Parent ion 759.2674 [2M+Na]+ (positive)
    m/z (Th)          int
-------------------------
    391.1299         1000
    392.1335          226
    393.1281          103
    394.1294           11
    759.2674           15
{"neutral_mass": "368.1406", "formula": "C17H24N2O5S", "fragments": "391.1299 C17H24N2NaO5S+", "instrument": "Bruker timsTOF Pro 2", "collision_energy": "20/40/60 eV combined", "ccs": "262.0"}
